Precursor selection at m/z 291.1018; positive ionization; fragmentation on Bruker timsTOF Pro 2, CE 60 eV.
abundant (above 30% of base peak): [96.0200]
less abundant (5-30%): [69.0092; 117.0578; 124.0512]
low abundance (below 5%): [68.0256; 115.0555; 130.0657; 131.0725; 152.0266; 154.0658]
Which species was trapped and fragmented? [M+H]+
Molecular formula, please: C14H15ClN4O
Q: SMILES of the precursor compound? c12ccc(Cl)cc1CC(C)N2C(=O)c1cnn(CC)n1
